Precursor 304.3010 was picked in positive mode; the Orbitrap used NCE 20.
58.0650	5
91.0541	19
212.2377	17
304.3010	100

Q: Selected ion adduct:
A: [M]+
Q: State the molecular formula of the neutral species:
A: C21H38N+
Q: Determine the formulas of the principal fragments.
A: 212.2377 C14H30N+, 91.0541 C7H7+, 58.0650 C3H8N+
Q: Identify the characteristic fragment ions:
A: 91.0541 = benzyl/tropylium; 58.0650 = dimethyliminium
Q: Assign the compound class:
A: Benzenoids > Benzene and substituted derivatives > Phenylmethylamines
Q: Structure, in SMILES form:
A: C(CC)CCCCCCCCC[N+](C)(C)Cc1ccccc1
Q: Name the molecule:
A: Benzododecinium
